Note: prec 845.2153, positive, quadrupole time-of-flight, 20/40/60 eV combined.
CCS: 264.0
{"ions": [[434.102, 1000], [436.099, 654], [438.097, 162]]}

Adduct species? [2M+Na]+. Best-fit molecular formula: C19H23Cl2N3O3. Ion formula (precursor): C38H46Cl4N6NaO6+.
